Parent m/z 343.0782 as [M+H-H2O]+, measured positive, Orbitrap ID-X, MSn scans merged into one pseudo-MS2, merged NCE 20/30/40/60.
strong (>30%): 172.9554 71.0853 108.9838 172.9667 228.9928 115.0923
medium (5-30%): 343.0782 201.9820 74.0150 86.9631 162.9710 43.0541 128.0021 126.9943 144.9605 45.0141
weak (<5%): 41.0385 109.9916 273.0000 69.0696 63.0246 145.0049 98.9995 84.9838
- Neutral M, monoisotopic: 360.0815
- Molecular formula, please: C14H19BCl2N2O4
- Fragmentation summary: 228.9928 C9H7Cl2N2O+; 201.9820 C8H6Cl2NO+; 172.9554 C7H3Cl2O+; 115.0923 C5H12BO2+; 108.9838 C6H2Cl+; 74.0150 C6H2+; 71.0853 C5H11+; 43.0541 C3H7+
- In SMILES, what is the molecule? CC(C)CC(NC(=O)CNC(=O)c1cc(Cl)ccc1Cl)B(O)O
- Which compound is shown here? Ixazomib
